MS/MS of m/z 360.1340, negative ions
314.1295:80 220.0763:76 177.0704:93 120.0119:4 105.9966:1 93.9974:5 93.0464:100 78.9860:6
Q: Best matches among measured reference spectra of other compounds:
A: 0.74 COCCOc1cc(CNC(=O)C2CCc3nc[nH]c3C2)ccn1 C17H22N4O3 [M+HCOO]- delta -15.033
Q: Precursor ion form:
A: [M+HCOO]-
Q: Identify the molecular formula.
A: C12H21N5O3S
Q: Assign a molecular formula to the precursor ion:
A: C13H22N5O5S-
Q: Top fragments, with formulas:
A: 314.1295 C12H20N5O3S-; 220.0763 C7H14N3O3S-; 177.0704 C6H13N2O2S-; 120.0119 C3H6NO2S-; 93.9974 CH4NO2S-; 93.0464 C5H5N2-; 78.9860 CH3O2S-
Q: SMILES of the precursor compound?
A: CC(NC(=O)N1CCCN(S(C)(=O)=O)CC1)c1cn[nH]c1
Q: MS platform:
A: Bruker timsTOF Pro 2
Q: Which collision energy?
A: stepped 20/40/60 eV
Q: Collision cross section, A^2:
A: 177.8
